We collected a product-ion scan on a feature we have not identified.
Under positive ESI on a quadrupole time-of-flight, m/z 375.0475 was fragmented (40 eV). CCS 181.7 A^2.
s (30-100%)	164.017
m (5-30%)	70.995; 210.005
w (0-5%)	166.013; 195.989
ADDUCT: [M+H]+
NEUTRAL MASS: 374.0395
PRECURSOR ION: C17H15N2O4S2+
FRAGMENTS: 210.005 C9H8NOS2+; 164.017 C8H6NOS+; 70.995 C3H3S+
FORMULA: C17H14N2O4S2
RDBE: 12
GROUPS: amide, thioether, benzene ring, furan, thiazole
SMILES: O=C(CSCc1csc(-c2ccco2)n1)Nc1ccc2c(c1)OCO2
NAME: N-(1,3-dioxaindan-5-yl)-2-({[2-(furan-2-yl)-1,3-thiazol-4-yl]methyl}sulfanyl)acetamide
